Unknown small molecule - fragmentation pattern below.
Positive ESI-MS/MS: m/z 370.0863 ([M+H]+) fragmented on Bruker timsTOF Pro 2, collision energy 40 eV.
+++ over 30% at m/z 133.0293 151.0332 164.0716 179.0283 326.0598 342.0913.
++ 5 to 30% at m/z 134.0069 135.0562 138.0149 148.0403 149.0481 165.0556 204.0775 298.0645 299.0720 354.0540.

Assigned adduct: [M+H]+. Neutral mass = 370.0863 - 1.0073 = 369.0790 Da.
Formula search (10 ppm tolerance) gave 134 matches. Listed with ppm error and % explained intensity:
C11H15N9O2S2 0.0 ppm, 100%
C16H9F2N7O2 +1.2 ppm, 100%
C18H15N3O4S +1.9 ppm, 100%
Fragments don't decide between C18H15N3O4S and C11H15N9O2S2 here. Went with C18H15N3O4S (+1.9 ppm, RDBE 13).
Main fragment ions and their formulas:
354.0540 C17H12N3O4S+, loss of CH4
342.0913 C17H16N3O3S+, loss of carbon monoxide (CO)
326.0598 C16H12N3O3S+, loss of C2H4O
298.0645 C15H12N3O2S+, loss of C3H4O2
Candidate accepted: COc1ccc(-c2nc3sc(=Cc4ccc(C)o4)c(=O)n3n2)cc1OC, C18H15N3O4S.
